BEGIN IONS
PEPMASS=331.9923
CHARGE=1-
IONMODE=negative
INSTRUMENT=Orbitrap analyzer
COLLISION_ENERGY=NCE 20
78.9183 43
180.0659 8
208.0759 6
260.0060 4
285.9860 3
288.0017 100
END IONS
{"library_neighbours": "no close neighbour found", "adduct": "[M-H]-", "neutral_mass": "333.0001", "formula": "C15H12BrNO3", "fragments": "288.0017 C14H11BrNO-, 260.0060 C13H11BrN-, 208.0759 C14H10NO-, 180.0659 C9H10NO3-, 78.9183 Br-", "class": "Benzenoids > Benzene and substituted derivatives > Benzophenones", "groups": "carboxylic acid, ketone, aniline nitrogen, benzene ring, aryl bromide", "name": "Bromfenac", "smiles": "Nc1c(CC(=O)O)cccc1C(=O)c1ccc(Br)cc1"}
